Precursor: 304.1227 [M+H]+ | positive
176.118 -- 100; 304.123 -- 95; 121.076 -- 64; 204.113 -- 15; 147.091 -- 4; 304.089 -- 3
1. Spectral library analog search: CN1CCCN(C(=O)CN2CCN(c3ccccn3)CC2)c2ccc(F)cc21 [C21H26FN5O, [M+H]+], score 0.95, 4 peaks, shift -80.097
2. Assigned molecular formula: C14H17N5OS
3. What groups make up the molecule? amide; tertiary amine; pyridine; piperazine; thiazole
4. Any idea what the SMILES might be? O=C(CN1CCN(c2ccccn2)CC1)Nc1nccs1
5. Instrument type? Orbitrap ID-X
6. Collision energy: NCE 20%
